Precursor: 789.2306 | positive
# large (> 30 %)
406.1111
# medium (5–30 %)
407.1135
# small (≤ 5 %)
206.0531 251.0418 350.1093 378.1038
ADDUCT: [2M+Na]+
NEUTRAL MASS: 383.1205
FORMULA: C16H16F3N5O3
GROUPS: amide, benzene ring, trifluoromethyl
SMILES: CC(=O)Nc1ccc(C(F)(F)F)cc1NC(=O)c1cn(C2CCOC2)nn1
INSTRUMENT: Bruker timsTOF Pro 2
COLLISION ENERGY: 60 eV
CCS: 261.1
